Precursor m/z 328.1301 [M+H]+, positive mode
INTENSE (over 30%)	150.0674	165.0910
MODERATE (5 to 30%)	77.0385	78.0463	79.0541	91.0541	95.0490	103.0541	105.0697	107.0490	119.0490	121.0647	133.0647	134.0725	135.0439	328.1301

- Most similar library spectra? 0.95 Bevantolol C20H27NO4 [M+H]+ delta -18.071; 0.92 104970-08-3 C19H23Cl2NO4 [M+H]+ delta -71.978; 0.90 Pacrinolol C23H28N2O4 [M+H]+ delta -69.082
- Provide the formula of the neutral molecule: C17H17N3O4
- Molecular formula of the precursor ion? C17H18N3O4+
- Molecular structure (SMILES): COc1ccc(CCn2c(=O)[nH]c3cccnc3c2=O)cc1OC
- Instrument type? Orbitrap ID-X, MSn scans merged into one pseudo-MS2
- Collision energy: stepped or merged NCE 20/30/40/60
